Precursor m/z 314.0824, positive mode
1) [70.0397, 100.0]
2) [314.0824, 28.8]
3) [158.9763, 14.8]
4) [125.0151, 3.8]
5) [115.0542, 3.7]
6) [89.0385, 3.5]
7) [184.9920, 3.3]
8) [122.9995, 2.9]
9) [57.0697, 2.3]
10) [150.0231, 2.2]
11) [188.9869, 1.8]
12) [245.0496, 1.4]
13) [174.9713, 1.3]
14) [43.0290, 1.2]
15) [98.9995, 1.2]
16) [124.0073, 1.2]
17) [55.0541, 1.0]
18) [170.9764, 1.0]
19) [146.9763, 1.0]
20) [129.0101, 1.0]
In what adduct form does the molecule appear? [M+H]+
Deduce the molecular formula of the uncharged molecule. C14H17Cl2N3O
Fragment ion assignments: 158.9763 C7H5Cl2+, 125.0151 C7H6Cl+, 70.0397 C2H4N3+
What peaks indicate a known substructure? 125.0151 = chlorobenzyl, 57.0697 = butyl cation
Any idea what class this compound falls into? Benzene and substituted derivatives / Halobenzenes
Suggested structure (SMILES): CCCCC(O)(Cn1cncn1)c1ccc(Cl)cc1Cl
What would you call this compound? Hexaconazole
Instrument: Orbitrap ID-X, MSn scans merged into one pseudo-MS2
Which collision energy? NCE 20/30/40/60 merged
